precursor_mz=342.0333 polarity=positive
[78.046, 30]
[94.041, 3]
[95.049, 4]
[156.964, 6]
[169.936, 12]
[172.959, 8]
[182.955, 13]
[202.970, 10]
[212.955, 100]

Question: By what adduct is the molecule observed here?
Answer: [M+H]+
Question: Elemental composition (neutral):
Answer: C14H16BrNO4
Question: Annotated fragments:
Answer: 212.955 C8H6BrO2+, 172.959 C6H6BrO+, 169.936 C6H3BrO+, 156.964 C6H6Br+, 78.046 C6H6+
Question: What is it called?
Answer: methyl 1-(3-bromo-4-methoxybenzoyl)-2-pyrrolidinecarboxylate
Question: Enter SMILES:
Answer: COC(=O)C1CCCN1C(=O)c1ccc(OC)c(Br)c1
Question: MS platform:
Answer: Orbitrap ID-X
Question: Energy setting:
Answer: 60% (normalized)
